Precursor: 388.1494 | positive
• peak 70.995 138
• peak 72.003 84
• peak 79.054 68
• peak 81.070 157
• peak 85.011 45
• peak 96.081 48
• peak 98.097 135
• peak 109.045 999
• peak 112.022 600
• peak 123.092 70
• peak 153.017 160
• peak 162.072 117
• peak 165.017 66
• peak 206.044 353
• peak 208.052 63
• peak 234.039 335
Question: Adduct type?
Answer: [M+H]+
Question: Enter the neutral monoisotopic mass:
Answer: 387.1417
Question: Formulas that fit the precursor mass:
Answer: C20H22FN3O2S (+1.2 ppm), C17H24Cl2FN5 (+7.3 ppm), C19H30ClNOS2 (-9.3 ppm); 109 CHNOPSFCl formulas within 10 ppm
Question: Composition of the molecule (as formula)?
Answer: C20H22FN3O2S
Question: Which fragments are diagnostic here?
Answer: 109.045 = fluorobenzyl
Question: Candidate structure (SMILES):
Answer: Cc1nc(Cc2ccc(F)cc2)sc1C(=O)N1CC(=O)NC2CCCCC21
Question: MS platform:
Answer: Bruker timsTOF Pro 2
Question: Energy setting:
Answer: 60 eV
Question: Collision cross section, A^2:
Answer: 199.1
